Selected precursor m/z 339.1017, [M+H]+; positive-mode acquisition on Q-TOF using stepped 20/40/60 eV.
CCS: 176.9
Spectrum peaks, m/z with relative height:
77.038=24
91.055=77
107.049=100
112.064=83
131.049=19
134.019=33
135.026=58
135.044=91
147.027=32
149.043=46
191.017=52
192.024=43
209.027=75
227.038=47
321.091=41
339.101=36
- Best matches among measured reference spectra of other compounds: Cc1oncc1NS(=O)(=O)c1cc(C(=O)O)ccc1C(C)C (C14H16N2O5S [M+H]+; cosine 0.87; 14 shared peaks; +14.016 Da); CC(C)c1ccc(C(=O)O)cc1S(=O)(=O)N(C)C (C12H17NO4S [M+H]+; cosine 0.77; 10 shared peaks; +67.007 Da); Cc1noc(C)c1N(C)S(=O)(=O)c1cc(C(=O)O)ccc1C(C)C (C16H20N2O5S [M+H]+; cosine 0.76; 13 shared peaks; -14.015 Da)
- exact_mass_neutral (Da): 338.0936
- Which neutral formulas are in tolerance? C15H18N2O5S (+2.3 ppm), C13H20F2N2O2S2 (+2.9 ppm), C13H20FO7P (+4.0 ppm); 95 CHNOPSFCl formulas within 10 ppm
- Elemental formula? C15H18N2O5S
- Candidate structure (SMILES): Cc1noc(C)c1NS(=O)(=O)c1cc(C(=O)O)ccc1C(C)C
